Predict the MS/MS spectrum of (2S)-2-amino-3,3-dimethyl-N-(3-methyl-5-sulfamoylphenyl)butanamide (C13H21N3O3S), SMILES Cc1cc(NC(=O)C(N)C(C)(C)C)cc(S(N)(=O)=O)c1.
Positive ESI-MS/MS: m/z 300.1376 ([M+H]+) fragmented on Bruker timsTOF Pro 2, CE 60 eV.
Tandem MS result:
<peaks>
(86.0974 | 100.0) "C5H12N+"
(69.0709 | 28.7) "C5H9+"
(71.0737 | 25.4) "C4H9N+"
(70.0663 | 24.0) "C4H8N+"
</peaks>
Collision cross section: 183.5
